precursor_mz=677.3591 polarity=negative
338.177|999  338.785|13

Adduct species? [2M-H]-
Elemental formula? C21H25NO3
Fragment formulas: 338.177 C21H24NO3-
Instrument: Bruker timsTOF Pro 2
Energy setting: 20 eV
Collision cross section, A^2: 264.3
